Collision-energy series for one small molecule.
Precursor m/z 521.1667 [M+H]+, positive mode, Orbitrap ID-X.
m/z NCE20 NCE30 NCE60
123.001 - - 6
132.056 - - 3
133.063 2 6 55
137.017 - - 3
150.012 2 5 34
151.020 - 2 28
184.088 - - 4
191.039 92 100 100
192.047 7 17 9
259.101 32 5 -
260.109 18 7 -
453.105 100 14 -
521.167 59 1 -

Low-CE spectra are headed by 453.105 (C22H21N4O3S2+); high-CE spectra are headed by 191.039 (C8H7N4S+).
Major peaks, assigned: 453.105 C22H21N4O3S2+, 259.101 C13H15N4S+, 191.039 C8H7N4S+. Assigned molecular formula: C27H28N4O3S2. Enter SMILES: Cc1cc(OCc2nnc(SC3CCCC3)n2-c2cccnc2)ccc1-c1ccc(S(C)(=O)=O)cc1.
